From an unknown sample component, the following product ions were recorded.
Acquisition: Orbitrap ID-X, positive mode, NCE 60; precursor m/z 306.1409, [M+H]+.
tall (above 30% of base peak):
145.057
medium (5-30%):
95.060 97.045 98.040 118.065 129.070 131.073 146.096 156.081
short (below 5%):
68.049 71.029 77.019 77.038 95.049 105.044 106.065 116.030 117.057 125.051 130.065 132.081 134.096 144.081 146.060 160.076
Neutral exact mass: 305.1340. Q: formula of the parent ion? C16H18F2N3O+. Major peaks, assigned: 156.081 C11H10N+, 146.096 C10H12N+, 145.057 C6H7F2N2+, 131.073 C9H9N+, 118.065 C8H8N+. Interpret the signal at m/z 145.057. C6H7F2N2+. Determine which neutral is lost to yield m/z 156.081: C5H8F2N2O. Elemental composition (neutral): C16H17F2N3O. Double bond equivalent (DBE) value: 9. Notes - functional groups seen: amide, benzene ring, pyrazole. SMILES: Cc1cc(C(F)F)nn1CC(=O)N1c2ccccc2CC1C.
